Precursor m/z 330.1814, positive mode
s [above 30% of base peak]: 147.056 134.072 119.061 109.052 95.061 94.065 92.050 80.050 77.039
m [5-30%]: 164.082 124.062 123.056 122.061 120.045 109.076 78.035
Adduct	[M+H]+
Neutral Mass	329.1739
Formula	C18H23N3O3
Precursor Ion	C18H24N3O3+
Fragments	164.082 C8H10N3O+; 147.056 C8H7N2O+; 109.052 C6H7NO+; 95.061 C5H7N2+; 94.065 C6H8N+; 92.050 C6H6N+; 80.050 C5H6N+; 77.039 C6H5+
Diagnostic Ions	77.039 = phenyl
Smiles	CC(C)(C)CC(=O)Nc1ccc(OCc2noc(C3CC3)n2)cc1
Instrument	Bruker timsTOF Pro 2
Collision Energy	60 eV
Ccs	190.6
